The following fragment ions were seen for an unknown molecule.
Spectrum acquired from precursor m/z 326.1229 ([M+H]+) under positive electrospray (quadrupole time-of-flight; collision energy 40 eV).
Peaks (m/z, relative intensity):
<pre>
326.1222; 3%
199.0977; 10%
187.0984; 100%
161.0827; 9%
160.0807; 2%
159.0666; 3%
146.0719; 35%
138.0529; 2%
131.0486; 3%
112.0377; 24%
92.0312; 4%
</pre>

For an [M+H]+ ion, the uncharged species has mass 326.1229 - 1.0073 = 325.1156 Da.
Of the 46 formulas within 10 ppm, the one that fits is C14H14F3N5O (+1.8 ppm, RDBE 9).
Working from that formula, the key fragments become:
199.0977 C11H11N4+, loss of C3H4F3NO
187.0984 C10H11N4+, loss of C4H4F3NO
161.0827 C8H9N4+, loss of C6H6F3NO
112.0377 C3H5F3N+, loss of C11H10N4O
92.0312 C3H4F2N+, loss of C11H11FN4O
Product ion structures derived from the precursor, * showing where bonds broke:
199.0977 *CCC(*)N(C)c1ccc2nccnc2n1
187.0984 *CC(*)N(C)c1ccc2nccnc2n1
161.0827 *N(C)c1ccc2nccnc2n1
112.0377 *CN(*)CC(F)(F)F
Taken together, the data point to CN(c1ccc2nccnc2n1)C1CCN(CC(F)(F)F)C1=O (C14H14F3N5O).
